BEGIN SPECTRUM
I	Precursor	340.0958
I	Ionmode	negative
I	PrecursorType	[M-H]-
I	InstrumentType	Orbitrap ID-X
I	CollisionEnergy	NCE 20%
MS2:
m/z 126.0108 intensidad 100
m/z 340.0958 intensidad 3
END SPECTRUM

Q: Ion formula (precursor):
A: C17H15ClN5O-
Q: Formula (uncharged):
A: C17H16ClN5O
Q: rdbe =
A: 12
Q: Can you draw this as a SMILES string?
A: C(=O)(NCc1cc(-c2ccccn2)nn1C)Nc1ccccc1Cl
